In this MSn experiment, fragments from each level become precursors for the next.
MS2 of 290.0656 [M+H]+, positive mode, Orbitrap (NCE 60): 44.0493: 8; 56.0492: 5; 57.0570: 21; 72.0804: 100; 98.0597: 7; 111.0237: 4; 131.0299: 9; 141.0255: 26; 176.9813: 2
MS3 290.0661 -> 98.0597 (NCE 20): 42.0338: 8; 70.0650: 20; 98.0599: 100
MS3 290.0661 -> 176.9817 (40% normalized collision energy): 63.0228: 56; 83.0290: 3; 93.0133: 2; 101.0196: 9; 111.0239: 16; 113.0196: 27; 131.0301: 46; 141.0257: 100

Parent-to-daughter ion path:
C12H14F2NO3S+ -(C7H6F2O2S)-> C5H8NO+
C12H14F2NO3S+ -(C6H11NO)-> C6H3F2O2S+
{"formula": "C12H13F2NO3S", "smiles": "CN(C(=O)CS(=O)(=O)c1cc(F)ccc1F)C1CC1"}
